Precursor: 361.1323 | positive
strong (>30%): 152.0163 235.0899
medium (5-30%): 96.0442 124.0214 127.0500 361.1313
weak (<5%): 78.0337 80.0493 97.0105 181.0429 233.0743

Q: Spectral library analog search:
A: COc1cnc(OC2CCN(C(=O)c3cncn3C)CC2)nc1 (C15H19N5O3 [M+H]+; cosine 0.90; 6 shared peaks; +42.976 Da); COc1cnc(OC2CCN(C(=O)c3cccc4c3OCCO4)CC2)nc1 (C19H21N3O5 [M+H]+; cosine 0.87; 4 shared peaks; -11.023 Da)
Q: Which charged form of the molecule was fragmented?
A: [M+H]+
Q: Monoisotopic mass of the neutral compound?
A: 360.1256
Q: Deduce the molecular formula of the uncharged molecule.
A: C17H20N4O3S
Q: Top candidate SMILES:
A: c1(SC)ncccc1C(=O)N1CCC(Oc2ncc(OC)cn2)CC1
Q: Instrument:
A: Orbitrap ID-X
Q: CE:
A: merged NCE 15/20/60
